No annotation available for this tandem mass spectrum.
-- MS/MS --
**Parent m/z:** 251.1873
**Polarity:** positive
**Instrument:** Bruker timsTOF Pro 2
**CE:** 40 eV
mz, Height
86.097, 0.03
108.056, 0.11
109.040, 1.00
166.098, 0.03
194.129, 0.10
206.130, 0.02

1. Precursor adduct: [M+H]+
2. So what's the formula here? C13H22N4O
3. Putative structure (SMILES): CCN1C(C)CN(C(=O)c2ccn(C)n2)CC1C
